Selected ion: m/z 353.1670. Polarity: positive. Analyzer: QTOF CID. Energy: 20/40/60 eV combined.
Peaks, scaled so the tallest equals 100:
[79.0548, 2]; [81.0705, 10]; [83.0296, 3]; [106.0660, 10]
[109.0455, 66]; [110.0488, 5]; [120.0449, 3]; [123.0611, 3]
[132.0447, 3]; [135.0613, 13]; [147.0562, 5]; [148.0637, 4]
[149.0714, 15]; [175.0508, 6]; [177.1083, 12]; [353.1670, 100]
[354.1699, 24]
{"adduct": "[M+H]+", "formula": "C21H21FN2O2", "smiles": "O=C1NCc2ccc(NC(=O)C3(c4cccc(F)c4)CCCCC3)cc21"}
